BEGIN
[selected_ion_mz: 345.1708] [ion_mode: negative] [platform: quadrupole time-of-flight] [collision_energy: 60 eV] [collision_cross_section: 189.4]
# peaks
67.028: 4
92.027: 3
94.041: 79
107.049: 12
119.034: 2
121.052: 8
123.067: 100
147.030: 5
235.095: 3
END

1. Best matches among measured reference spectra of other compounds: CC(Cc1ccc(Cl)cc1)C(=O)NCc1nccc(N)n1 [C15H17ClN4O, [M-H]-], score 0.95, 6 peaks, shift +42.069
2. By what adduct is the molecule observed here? [M-H]-
3. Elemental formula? C21H22N4O
4. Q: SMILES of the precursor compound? Nc1ccnc(CNC(=O)C(Cc2ccccc2)Cc2ccccc2)n1
